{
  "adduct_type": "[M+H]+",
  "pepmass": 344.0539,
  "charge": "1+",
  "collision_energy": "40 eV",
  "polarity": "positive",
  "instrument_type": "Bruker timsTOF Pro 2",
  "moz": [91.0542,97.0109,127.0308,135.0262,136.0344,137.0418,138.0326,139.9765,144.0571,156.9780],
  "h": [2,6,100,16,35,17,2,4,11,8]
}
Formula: C13H14FN3O3S2
Smiles: Cc1[nH]nc(C(=O)NC2CC(C)S(=O)(=O)c3sccc32)c1F
